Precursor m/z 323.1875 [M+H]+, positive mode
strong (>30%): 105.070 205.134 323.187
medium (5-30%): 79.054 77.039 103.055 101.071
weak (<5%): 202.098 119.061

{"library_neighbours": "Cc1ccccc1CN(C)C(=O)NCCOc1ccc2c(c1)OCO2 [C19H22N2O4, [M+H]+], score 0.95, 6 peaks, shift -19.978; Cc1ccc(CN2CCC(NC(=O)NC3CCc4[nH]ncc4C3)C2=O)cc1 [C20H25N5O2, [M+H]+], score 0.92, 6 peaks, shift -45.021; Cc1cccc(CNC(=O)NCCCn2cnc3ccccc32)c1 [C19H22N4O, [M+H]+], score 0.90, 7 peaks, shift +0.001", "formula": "C19H22N4O", "smiles": "c1ccc2ncn(CCCNC(=O)NCc3ccccc3C)c2c1", "name": "3-[3-(1H-1,3-benzodiazol-1-yl)propyl]-1-[(2-methylphenyl)methyl]urea", "instrument": "Bruker timsTOF Pro 2", "collision_energy": "stepped 20/40/60 eV", "ccs": "170.8"}
